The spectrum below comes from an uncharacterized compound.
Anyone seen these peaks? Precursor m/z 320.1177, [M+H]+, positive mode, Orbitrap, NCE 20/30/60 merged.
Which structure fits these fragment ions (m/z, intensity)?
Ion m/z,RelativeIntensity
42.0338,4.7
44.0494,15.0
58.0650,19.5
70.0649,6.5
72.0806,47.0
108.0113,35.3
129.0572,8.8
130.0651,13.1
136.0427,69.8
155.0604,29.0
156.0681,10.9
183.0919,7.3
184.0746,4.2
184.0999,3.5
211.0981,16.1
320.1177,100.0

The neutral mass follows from [M+H]+ as 320.1177 - 1.0073 = 319.1104 Da.
formula_candidates=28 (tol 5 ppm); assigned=C14H17N5O2S; error=+0.4 ppm; rdbe=9
Sub-formulas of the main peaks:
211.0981 C12H11N4+, loss of C2H7NO2S
136.0427 C4H10NO2S+, loss of C10H8N4
108.0113 C2H6NO2S+, loss of C12H12N4
44.0494 C2H6N+, loss of C12H12N4O2S
42.0338 C2H4N+, loss of C12H14N4O2S
Fragment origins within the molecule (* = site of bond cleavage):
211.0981 *CCn1cc(-c2ccc3[nH]ccc3c2)nn1
136.0427 *CCS(=O)(=O)N(C)C
108.0113 *S(=O)(=O)N(C)C
Spectrum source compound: CN(C)S(=O)(=O)CCn1cc(-c2ccc3[nH]ccc3c2)nn1, C14H17N5O2S.
